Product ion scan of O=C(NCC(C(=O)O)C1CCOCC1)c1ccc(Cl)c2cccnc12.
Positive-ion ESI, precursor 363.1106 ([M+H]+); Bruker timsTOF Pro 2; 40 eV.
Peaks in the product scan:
190.006 , 100
95.050 , 13
162.012 , 7
